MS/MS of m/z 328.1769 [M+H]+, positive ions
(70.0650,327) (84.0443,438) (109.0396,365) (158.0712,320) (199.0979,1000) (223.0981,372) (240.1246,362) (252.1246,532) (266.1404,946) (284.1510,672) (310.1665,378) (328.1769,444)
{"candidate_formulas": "C17H21N5O2 (+0.3 ppm), C13H26FNO7 (+0.9 ppm), C14H22FN5O3 (-3.2 ppm); 14 CHNOPSFCl formulas within 5 ppm", "formula": "C17H21N5O2", "groups": "alcohol, benzene ring, pyrimidine", "name": "2-[(2-HYDROXYETHYL)[5-METHYL-2-(3-METHYLPHENYL)-[1,2,4]TRIAZOLO[1,5-A]PYRIMIDIN-7-YL]AMINO]ETHAN-1-OL", "smiles": "Cc1cccc(-c2nc3nc(C)cc(N(CCO)CCO)n3n2)c1", "instrument": "Orbitrap ID-X", "collision_energy": "NCE 60%"}
